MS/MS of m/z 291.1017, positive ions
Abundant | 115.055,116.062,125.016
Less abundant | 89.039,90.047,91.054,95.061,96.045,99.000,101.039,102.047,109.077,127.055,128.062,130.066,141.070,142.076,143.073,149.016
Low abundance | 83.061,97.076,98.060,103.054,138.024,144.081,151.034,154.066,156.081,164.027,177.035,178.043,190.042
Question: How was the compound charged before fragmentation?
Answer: [M+H]+
Question: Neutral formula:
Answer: C14H15ClN4O
Question: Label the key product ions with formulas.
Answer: 130.066 C9H8N+; 125.016 C7H6Cl+; 116.062 C9H8+; 115.055 C9H7+; 89.039 C7H5+
Question: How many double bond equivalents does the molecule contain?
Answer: 9
Question: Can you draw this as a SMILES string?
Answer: Cc1c(C(=O)N2CC(c3cccc(Cl)c3)C2)nnn1C
Question: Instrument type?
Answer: Bruker timsTOF Pro 2
Question: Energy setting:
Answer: 60 eV
Question: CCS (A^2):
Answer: 170.9
